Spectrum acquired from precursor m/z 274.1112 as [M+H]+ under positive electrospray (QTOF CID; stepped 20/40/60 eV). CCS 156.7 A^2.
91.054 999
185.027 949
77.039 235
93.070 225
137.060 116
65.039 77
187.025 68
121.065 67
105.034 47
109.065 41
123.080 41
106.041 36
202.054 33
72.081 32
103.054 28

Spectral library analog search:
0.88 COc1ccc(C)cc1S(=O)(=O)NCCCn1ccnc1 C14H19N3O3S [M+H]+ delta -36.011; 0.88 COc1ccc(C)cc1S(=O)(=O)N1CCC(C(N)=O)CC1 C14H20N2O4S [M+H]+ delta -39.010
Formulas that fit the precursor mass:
C12H19NO4S (+1.6 ppm), C7H14F3N5O3 (-3.5 ppm), C8H12F5N5 (+9.7 ppm); 24 CHNOPSFCl formulas within 10 ppm
Molecular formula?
C12H19NO4S
What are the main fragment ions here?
185.027 C8H9O3S+, 121.065 C8H9O+, 93.070 C7H9+, 91.054 C7H7+, 77.039 C6H5+
Number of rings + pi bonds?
4
What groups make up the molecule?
alcohol, methoxy, sulfonamide, benzene ring
Elucidated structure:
CCC(CO)NS(=O)(=O)c1cc(C)ccc1OC
